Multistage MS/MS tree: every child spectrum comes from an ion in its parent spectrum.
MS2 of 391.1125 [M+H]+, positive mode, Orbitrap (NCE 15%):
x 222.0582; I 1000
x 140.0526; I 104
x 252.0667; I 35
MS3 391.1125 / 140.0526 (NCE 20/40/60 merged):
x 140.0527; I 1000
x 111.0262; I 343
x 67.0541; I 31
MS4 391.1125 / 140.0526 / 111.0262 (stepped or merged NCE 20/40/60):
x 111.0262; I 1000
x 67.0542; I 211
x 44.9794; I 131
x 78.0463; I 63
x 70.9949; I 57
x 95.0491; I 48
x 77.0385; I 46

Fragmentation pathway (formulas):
C19H20FN2O4S+, minus C12H10FNO4 gives C7H10NS+, minus CH3N gives C6H7S+
Q: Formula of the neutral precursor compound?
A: C19H19FN2O4S
Q: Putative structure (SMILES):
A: C1CN(C(=O)CCC(=O)NC(C(=O)O)c2ccccc2F)Cc2ccsc21
